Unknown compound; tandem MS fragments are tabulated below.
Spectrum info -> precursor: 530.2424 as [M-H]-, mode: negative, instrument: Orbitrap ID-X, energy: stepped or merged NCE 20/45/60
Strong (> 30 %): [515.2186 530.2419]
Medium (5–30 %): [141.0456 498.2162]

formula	C29H34ClN7O
smiles	COc1cc(N2CCC(N3CCN(C)CC3)CC2)ccc1Nc1ncc(Cl)c(-c2c[nH]c3ccccc23)n1
name	HG-14-10-04
